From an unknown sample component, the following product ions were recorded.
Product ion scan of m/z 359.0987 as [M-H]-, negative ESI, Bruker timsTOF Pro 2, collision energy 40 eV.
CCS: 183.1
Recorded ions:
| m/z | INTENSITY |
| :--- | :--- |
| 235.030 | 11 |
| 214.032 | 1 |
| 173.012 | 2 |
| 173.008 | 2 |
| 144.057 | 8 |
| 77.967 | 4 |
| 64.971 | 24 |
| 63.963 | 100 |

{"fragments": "235.030 C9H7N4O2S-, 64.971 HO2S-, 63.963 O2S-", "formula": "C17H17FN4O2S", "groups": "sulfonamide, benzene ring, aryl fluoride", "smiles": "O=S(=O)(Cc1ccc(F)cc1)NC(C)c1ccc(-n2cncn2)cc1"}
